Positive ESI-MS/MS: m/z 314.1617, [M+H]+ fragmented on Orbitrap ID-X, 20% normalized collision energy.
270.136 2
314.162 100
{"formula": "C16H19N5O2", "smiles": "n1ccc(C(=O)Nc2c(C)nc(N3CCOCC3)nc2C)cc1"}
